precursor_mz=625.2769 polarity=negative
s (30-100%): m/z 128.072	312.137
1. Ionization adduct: [2M-H]-
2. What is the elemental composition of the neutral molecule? C17H19N3O3
3. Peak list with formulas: 312.137 C17H18N3O3-, 128.072 C6H10NO2-
4. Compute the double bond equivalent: 10
5. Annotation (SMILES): CC1(C(=O)O)CCN(C(=O)Cc2ccc(-n3cccn3)cc2)C1
6. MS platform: Bruker timsTOF Pro 2
7. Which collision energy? 40 eV
8. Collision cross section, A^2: 237.5
